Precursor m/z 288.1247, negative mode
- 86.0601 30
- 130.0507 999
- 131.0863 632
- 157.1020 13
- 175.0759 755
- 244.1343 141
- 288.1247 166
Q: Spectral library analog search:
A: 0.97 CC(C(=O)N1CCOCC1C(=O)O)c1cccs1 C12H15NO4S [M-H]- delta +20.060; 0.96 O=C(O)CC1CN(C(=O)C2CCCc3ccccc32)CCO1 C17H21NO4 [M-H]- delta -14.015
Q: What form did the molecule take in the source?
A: [M-H]-
Q: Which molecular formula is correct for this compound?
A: C16H19NO4
Q: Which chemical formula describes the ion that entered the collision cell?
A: C16H18NO4-
Q: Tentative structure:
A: O=C(O)C1COCCN1C(=O)C1CCCc2ccccc21
Q: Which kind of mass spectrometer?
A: Bruker timsTOF Pro 2
Q: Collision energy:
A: stepped 20/40/60 eV
Q: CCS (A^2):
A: 181.7
